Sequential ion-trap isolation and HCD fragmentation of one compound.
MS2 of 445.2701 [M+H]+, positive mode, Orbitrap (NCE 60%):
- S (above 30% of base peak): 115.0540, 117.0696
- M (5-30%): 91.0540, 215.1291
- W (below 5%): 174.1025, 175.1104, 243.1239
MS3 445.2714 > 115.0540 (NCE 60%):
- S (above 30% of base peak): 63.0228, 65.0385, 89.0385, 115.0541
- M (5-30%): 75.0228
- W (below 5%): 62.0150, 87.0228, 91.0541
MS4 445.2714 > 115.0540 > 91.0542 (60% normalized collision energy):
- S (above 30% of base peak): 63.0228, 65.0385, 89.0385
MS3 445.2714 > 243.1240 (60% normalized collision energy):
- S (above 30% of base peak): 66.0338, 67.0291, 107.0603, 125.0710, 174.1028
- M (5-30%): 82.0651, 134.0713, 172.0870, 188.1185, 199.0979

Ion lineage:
C26H33N6O+ -(C17H26N6O)-> C9H7+ -(C2)-> C7H7+
C26H33N6O+ -(C13H18N2)-> C13H15N4O+
1. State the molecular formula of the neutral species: C26H32N6O
2. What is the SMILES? Cc1cc(C)nc(-n2nc(C)c(CC(=O)N3CCN(CC=Cc4ccccc4)CC3)c2C)n1
